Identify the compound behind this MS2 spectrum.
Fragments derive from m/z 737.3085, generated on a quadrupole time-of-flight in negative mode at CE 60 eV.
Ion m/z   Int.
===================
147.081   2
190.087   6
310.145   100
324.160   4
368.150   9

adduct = [2M-H]-
formula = C21H23NO5
name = 2-(4-{2-[(5,6-dimethyl-2,3-dihydro-1-benzofuran-2-yl)formamido]ethyl}phenoxy)acetic acid
smiles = C(Oc1ccc(CCNC(=O)C2Cc3cc(C)c(C)cc3O2)cc1)C(=O)O
